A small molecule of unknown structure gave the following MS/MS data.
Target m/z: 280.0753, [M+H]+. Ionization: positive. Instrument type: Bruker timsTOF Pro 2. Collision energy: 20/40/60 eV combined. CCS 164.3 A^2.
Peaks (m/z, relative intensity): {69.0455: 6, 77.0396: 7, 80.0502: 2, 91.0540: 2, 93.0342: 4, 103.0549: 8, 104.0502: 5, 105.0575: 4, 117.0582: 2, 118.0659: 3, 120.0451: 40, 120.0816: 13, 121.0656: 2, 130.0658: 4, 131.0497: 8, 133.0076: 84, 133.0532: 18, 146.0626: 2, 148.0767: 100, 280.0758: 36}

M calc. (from [M+H]+): 280.0753 - 1.0073 = 279.0680 Da
Accurate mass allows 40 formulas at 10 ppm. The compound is C12H13N3O3S (+0.9 ppm, 8 rings plus double bonds).
Explained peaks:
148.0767 C9H10NO+, loss of C3H4N2O2S
133.0532 C8H7NO+, loss of C4H7N2O2S
133.0076 C3H5N2O2S+, loss of C9H9NO
131.0497 C9H7O+, loss of C3H7N3O2S
120.0816 C8H10N+, loss of C4H4N2O3S
120.0451 C7H6NO+, loss of C5H8N2O2S
103.0549 C8H7+, loss of C4H7N3O3S
77.0396 C6H5+, loss of C6H9N3O3S; phenyl
69.0455 C3H5N2+, loss of C9H9NO3S
Match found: C12H13N3O3S / CC1CN(S(=O)(=O)c2cn[nH]c2)c2ccccc2O1
